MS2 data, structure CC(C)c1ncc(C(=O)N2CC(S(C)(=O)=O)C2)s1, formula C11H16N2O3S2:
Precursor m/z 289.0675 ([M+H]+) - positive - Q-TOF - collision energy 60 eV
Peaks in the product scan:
strong (>30%): 112.0222 126.0379 127.0455 179.0275 180.0356
medium (5-30%): 83.9912 85.0116 87.0267 94.0660 126.0019 139.0453 140.0171 140.0533 153.0498 154.0689 167.0277 168.0359 193.0435 195.0592
CCS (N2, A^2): 167.6
